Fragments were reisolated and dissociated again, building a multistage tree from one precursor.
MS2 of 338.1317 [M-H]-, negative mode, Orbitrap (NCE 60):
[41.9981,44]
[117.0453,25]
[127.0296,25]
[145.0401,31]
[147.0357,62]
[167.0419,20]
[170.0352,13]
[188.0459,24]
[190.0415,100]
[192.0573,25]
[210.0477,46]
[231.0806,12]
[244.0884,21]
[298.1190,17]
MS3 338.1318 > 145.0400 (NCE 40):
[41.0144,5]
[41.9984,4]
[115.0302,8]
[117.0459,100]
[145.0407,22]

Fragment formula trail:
C16H18F2N3O3- -(C8H13F2NO2)-> C8H5N2O-
- MolecularFormula: C16H19F2N3O3
- Predicted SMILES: O=C(NC1(CCO)CCOCC1)c1cccc2[nH]c(C(F)F)nc12
